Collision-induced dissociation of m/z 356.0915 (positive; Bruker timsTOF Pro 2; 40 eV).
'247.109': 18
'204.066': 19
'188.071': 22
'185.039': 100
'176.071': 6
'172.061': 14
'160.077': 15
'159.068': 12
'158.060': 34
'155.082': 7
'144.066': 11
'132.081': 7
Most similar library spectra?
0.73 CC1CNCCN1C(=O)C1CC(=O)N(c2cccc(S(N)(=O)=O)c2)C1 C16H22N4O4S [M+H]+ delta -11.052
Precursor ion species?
[M+H]+
Chemical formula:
C14H17N3O6S
Which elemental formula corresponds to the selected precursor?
C14H18N3O6S+
SMILES:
CN(CC(=O)O)C(=O)C1CC(=O)N(c2cccc(S(N)(=O)=O)c2)C1
